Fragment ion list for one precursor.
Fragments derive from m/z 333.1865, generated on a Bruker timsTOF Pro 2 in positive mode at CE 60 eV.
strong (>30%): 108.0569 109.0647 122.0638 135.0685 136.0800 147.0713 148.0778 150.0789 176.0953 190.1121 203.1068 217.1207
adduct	[M+H]+
precursor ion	C16H25N6S+
formula	C16H24N6S
rdbe	8
smiles	CCSC1CCCCN(c2cc(-n3nc(C)cc3N)ncn2)C1
